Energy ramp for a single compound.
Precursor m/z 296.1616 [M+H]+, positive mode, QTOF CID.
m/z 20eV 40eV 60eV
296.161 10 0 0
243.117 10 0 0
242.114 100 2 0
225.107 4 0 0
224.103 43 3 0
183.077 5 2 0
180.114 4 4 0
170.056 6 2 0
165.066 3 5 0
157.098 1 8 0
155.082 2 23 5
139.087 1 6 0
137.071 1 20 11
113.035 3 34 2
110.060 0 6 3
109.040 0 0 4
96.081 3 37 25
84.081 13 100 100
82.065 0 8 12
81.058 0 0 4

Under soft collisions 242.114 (C10H16N3O4+) leads; under hard collisions 84.081 (C5H10N+) leads.
FRAGMENTS: 242.114 C10H16N3O4+; 224.103 C10H14N3O3+; 113.035 C4H5N2O2+; 96.081 C6H10N+; 84.081 C5H10N+; 82.065 C5H8N+
FORMULA: C14H21N3O4
SMILES: Cc1nn(CC(=O)N2CCCC(OC3CCC3)C2)c(=O)o1
NAME: 3-[2-(3-cyclobutoxypiperidin-1-yl)-2-oxoethyl]-5-methyl-2,3-dihydro-1,3,4-oxadiazol-2-one
